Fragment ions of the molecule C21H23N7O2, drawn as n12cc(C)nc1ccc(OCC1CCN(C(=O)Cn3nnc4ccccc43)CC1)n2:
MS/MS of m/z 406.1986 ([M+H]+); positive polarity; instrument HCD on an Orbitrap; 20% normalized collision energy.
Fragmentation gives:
strong (>30%): 406.198
medium (5-30%): 98.096 150.066 190.061 229.134 309.109
weak (<5%): 132.044 378.192
